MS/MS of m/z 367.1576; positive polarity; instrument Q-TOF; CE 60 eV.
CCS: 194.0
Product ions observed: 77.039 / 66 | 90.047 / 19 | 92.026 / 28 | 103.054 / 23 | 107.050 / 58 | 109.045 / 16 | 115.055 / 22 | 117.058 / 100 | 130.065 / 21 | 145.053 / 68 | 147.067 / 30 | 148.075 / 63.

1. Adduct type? [M+H]+
2. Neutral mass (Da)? 366.1492
3. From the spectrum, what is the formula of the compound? C20H19FN4O2
4. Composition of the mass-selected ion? C20H20FN4O2+
5. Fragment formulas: 147.067 C7H7N4+, 107.050 C7H7O+, 77.039 C6H5+
6. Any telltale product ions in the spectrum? 109.045 = fluorobenzyl, 77.039 = phenyl
7. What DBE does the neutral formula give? 13
8. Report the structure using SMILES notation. c1(OC)cccc(-n2nnc(C(=O)NC3CC3c3cccc(F)c3)c2C)c1
